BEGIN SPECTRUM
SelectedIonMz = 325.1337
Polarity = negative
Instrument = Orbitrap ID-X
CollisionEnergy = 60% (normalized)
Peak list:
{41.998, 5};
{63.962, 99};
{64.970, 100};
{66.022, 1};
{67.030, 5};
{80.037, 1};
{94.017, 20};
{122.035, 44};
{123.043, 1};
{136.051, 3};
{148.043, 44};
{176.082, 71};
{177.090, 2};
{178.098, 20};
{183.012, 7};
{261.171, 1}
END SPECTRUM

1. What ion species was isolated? [M-H]-
2. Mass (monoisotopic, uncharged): 326.1413
3. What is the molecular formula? C14H22N4O3S
4. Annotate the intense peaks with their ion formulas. 178.098 C9H12N3O-; 176.082 C9H10N3O-; 148.043 C5H10NO2S-; 122.035 C5H4N3O-; 94.017 C4H2N2O-; 64.970 HO2S-; 63.962 O2S-; 41.998 CNO-
5. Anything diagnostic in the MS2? 41.998 = cyanate
6. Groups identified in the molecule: amide, sulfonamide, piperidine, pyrazole
7. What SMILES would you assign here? O=C(c1cn[nH]c1)N1CCC(S(=O)(=O)N2CCCCC2)CC1
